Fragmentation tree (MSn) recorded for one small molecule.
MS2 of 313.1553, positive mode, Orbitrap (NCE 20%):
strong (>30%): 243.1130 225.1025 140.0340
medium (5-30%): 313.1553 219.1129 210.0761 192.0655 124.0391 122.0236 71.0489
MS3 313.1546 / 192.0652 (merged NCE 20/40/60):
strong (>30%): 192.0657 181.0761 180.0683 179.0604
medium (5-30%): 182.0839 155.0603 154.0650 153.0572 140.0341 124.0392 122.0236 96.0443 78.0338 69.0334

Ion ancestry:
C18H21N2O3+, minus C8H11N gives C10H10NO3+
Which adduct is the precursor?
[M+H]+
Molecular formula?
C18H20N2O3
Give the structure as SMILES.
Cc1ccc(NC(=O)c2cccnc2OC2CCOC2)cc1C
